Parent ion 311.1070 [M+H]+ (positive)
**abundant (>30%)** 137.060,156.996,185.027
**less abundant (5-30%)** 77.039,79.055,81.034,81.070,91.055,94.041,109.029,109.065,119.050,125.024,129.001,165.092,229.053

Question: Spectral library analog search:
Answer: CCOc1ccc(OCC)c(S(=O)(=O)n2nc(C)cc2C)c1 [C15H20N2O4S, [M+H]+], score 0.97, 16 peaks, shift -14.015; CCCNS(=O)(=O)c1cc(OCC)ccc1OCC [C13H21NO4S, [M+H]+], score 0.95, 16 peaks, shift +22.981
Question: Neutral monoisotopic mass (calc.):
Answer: 310.0987
Question: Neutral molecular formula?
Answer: C14H18N2O4S
Question: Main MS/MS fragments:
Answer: 185.027 C8H9O3S+; 165.092 C10H13O2+; 137.060 C8H9O2+; 109.065 C7H9O+; 91.055 C7H7+
Question: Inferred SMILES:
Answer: CCOc1ccc(OCC)c(S(=O)(=O)n2ccc(C)n2)c1
Question: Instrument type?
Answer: Bruker timsTOF Pro 2
Question: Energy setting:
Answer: 20/40/60 eV combined
